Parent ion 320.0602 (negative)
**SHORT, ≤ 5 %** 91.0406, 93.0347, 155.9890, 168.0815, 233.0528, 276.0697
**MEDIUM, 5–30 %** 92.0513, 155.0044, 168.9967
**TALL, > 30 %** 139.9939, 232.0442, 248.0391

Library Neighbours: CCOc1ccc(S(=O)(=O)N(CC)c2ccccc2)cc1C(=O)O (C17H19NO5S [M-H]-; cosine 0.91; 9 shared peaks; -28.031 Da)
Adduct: [M-H]-
Formula: C15H15NO5S
Neutral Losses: CO2 (carbon dioxide) to 276.0697
Smiles: CCOc1ccc(S(=O)(=O)Nc2ccccc2)cc1C(=O)O
Instrument: Bruker timsTOF Pro 2
Collision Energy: 20 eV
Ccs: 172.7
